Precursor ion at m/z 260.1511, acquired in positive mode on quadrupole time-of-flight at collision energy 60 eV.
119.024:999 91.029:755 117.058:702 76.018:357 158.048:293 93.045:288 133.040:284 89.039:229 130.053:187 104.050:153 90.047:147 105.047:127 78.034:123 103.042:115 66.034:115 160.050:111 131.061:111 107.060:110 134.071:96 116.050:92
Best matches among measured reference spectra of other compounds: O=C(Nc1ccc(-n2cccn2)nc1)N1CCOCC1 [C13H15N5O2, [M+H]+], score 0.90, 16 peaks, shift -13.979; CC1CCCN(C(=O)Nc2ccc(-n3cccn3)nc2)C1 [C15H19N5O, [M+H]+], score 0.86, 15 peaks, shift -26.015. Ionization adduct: [M+H]+. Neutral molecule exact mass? 259.1433. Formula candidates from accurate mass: C13H17N5O (+2.0 ppm), C10H18FN5O2 (-2.4 ppm), C11H22N3O2P (-4.4 ppm), C12H22ClN3O (-5.1 ppm), C12H21NO5 (+7.1 ppm); 8 CHNOPSFCl formulas within 10 ppm. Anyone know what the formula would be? C13H17N5O. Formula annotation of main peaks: 119.024 C6H3N2O+; 91.029 C5H3N2+; 76.018 C5H2N+. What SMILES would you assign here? CC(C)CNC(=O)Nc1ccc(-n2cccn2)nc1.
